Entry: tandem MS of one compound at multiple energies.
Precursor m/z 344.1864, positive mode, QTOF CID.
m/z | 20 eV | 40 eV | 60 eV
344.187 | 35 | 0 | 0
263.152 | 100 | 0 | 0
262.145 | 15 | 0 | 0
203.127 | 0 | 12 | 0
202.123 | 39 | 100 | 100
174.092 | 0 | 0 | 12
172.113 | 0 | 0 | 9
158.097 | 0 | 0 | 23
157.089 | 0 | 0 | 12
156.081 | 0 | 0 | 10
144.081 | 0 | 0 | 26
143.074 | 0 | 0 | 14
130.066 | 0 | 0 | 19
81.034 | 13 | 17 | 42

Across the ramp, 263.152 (C15H21NO3+) is the base peak at the low end and 202.123 (C13H16NO+) at the high end.
1. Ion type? [M+H]+
2. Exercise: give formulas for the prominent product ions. 263.152 C15H21NO3+; 262.145 C15H20NO3+; 202.123 C13H16NO+; 174.092 C11H12NO+; 158.097 C11H12N+; 157.089 C11H11N+; 144.081 C10H10N+; 143.074 C10H9N+
3. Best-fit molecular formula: C20H25NO4
4. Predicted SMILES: OC(COCc1ccco1)CN1CC2(CCOCC2)c2ccccc21
5. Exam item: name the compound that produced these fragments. 1-{1,2-dihydrospiro[indole-3,4'-oxan]-1-yl}-3-[(furan-2-yl)methoxy]propan-2-ol
